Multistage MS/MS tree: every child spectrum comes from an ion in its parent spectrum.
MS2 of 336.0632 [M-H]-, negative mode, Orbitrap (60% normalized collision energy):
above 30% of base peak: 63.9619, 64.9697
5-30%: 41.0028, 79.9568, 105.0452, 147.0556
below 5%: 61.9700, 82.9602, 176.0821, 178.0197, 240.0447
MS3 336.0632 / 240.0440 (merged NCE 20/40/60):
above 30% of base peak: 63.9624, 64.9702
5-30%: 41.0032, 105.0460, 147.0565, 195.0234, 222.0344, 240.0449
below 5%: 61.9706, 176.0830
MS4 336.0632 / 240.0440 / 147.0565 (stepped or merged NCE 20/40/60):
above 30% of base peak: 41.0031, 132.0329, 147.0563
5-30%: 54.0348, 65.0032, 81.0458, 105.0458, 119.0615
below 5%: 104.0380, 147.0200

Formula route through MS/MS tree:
C12H13F3N3O3S-, minus C3H3F3 gives C9H10N3O3S-, minus CH3NO2S gives C8H7N2O-
Q: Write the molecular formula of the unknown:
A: C12H14F3N3O3S
Q: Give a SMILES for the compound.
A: Cn1nccc1-c1ccc(CNS(=O)(=O)CCC(F)(F)F)o1
